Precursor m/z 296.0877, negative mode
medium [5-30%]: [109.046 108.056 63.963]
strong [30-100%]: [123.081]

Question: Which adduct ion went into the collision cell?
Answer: [M-H]-
Question: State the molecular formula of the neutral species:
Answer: C13H16FN3O2S
Question: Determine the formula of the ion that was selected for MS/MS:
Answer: C13H15FN3O2S-
Question: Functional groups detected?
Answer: sulfonamide, benzene ring, pyrazole, aryl fluoride
Question: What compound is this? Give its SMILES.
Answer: CC(C)c1cc(NS(=O)(=O)Cc2cccc(F)c2)[nH]n1
Question: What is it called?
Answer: 1-(3-fluorophenyl)-N-[3-(propan-2-yl)-1H-pyrazol-5-yl]methanesulfonamide
Question: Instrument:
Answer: Bruker timsTOF Pro 2
Question: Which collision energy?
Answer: 40 eV
Question: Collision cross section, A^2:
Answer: 165.8
